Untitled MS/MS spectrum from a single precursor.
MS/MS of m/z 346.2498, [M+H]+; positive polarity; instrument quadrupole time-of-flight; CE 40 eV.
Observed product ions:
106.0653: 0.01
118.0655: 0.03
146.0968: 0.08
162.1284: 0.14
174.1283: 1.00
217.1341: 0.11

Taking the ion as [M+H]+, the neutral mass is 346.2498 - 1.0073 = 345.2425 Da.
Candidates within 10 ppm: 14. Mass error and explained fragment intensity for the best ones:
C20H31N3O2 +2.6 ppm, 100%
C10H29F2N9O2 +3.8 ppm, 18%
C25H31N -9.1 ppm, 92%
m/z 217.1341 cannot arise from C25H31N, but from C20H31N3O2 it is readily C13H17N2O+.
Going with C20H31N3O2 here - most fragments fit it, +2.6 ppm off, RDBE 7.
Fragment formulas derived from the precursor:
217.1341 C13H17N2O+, loss of C7H15NO
174.1283 C12H16N+, loss of C8H16N2O2
162.1284 C11H16N+, loss of C9H16N2O2
146.0968 C10H12N+, loss of C10H20N2O2
Everything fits c1(N2CCCCC2)ccccc1CNC(=O)NCC1CCCC(O)C1, a C20H31N3O2 molecule.
